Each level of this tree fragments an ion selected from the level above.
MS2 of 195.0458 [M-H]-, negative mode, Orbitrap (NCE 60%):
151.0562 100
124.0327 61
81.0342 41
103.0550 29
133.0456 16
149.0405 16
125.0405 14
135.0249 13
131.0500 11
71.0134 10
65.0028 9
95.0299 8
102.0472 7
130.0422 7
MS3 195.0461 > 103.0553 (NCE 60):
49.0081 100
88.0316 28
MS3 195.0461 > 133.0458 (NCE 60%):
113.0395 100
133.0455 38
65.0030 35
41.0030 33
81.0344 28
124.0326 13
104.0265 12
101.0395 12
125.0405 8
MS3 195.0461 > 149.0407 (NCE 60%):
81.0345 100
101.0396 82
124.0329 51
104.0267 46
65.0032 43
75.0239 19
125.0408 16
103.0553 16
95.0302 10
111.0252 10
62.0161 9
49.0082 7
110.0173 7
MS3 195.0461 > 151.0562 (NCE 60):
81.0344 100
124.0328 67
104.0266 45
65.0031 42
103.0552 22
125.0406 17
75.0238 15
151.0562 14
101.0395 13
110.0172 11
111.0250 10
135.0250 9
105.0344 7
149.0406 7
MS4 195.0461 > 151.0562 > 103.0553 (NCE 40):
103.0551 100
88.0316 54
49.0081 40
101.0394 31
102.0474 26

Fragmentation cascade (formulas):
C10H8FO3- -(C2HFO3)-> C8H7-
C10H8FO3- -(CH2O3)-> C9H6F-
C10H8FO3- -(CH2O2)-> C9H6FO-
C10H8FO3- -(CO2)-> C9H8FO- -(CHFO)-> C8H7-
{"formula": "C10H9FO3", "smiles": "C1CC(C(=O)O)Oc2cc(F)ccc21"}
